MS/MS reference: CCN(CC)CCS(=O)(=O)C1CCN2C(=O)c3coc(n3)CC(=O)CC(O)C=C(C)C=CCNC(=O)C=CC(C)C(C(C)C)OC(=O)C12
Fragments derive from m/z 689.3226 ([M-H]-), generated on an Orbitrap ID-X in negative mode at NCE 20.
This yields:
63.9619;0.04
107.0495;0.06
152.0343;0.02
161.0350;0.03
164.0741;0.62
177.0659;0.04
179.0451;0.03
206.1175;0.09
219.0763;0.13
245.0555;1.00
263.0660;0.33
278.1748;0.06
524.2396;0.32
